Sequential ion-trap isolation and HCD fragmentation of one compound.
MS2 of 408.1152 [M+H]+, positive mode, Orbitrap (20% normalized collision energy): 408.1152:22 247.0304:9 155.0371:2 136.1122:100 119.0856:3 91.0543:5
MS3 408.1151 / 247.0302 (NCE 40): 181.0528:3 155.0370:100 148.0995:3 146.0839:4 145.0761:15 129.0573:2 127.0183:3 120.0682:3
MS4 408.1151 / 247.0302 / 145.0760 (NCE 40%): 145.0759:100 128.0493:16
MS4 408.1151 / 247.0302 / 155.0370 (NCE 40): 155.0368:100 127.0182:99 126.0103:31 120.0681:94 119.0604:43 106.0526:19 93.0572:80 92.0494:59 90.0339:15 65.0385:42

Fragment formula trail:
C19H23ClN3O3S+, minus C10H11NO gives C9H12ClN2O2S+, minus ClH3O2S gives C9H9N2+
C19H23ClN3O3S+, minus C10H11NO gives C9H12ClN2O2S+, minus C2H4O2S gives C7H8ClN2+
1. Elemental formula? C19H22ClN3O3S
2. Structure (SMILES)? O=C(NCCCc1ccccc1)Nc1ccc(Cl)c(N2CCCS2(=O)=O)c1
